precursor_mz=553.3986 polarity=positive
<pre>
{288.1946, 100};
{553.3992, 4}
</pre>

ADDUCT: [2M+Na]+
FORMULA: C16H27NO2
INSTRUMENT: Bruker timsTOF Pro 2
COLLISION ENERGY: 20/40/60 eV combined
CCS: 240.1
